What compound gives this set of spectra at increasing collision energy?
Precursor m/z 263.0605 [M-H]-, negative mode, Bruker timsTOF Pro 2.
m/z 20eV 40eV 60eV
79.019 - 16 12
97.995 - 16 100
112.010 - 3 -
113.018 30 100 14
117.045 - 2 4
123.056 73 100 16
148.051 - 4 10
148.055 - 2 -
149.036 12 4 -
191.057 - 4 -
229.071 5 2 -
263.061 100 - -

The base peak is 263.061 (C11H11N4O2S-) when the collision energy is low and 97.995 (C3H2N2S-) when it is high.
1. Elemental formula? C11H12N4O2S
2. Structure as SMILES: Cc1csc(NC(=O)c2c(C)c(C)n[nH]c2=O)n1
